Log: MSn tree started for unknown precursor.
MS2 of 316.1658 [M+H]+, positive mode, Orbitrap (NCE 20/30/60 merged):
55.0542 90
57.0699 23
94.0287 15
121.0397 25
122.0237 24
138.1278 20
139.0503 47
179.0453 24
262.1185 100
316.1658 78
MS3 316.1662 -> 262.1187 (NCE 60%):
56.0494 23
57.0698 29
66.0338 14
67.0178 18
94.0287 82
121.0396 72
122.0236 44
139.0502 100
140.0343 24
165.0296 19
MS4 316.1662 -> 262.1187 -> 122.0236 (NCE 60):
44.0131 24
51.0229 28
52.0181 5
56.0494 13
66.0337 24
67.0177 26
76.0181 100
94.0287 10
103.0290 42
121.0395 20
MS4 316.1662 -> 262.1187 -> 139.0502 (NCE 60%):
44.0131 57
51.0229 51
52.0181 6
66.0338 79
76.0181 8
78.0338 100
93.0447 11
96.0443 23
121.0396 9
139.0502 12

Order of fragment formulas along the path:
C17H22N3O3+ -(C4H6)-> C13H16N3O3+ -(C7H12N2O)-> C6H4NO2+
C17H22N3O3+ -(C4H6)-> C13H16N3O3+ -(C7H9NO)-> C6H7N2O2+
Formula	C17H21N3O3
Smiles	CC(C)(C)c1cc(NC(=O)c2ccnc(OCC3CC3)c2)on1
